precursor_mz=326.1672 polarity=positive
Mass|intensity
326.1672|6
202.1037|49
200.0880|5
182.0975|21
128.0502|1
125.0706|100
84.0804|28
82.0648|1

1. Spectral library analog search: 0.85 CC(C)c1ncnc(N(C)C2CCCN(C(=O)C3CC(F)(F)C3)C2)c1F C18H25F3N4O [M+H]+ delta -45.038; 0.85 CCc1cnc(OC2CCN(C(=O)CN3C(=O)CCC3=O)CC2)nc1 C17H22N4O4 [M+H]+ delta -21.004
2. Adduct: [M+H]+
3. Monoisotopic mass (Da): 325.1602
4. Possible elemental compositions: C21H24ClN (+0.6 ppm), C16H21F2N3O2 (-0.8 ppm), C9H21F2N9S (-2.9 ppm); 17 CHNOPSFCl formulas within 5 ppm
5. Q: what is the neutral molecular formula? C16H21F2N3O2
6. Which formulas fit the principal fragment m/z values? 202.1037 C10H14F2NO+; 125.0706 C6H9N2O+; 84.0804 C5H10N+
7. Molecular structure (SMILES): CCc1cnc(OC2CCN(C(=O)C3CC(F)(F)C3)CC2)nc1
8. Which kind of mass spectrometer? Orbitrap ID-X
9. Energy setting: 20% (normalized)
